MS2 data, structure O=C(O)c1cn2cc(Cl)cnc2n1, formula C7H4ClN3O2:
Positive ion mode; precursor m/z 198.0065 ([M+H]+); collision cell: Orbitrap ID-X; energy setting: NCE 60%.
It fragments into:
S (> 30 %): m/z 72.984; 82.028; 90.010; 97.979; 115.005; 124.990; 131.000; 152.001 [C6H3ClN3+]; 154.016 [C6H5ClN3+]; 170.011 [C6H5ClN3O+]; 198.006 [C7H5ClN3O2+]
M (5–30 %): m/z 85.979
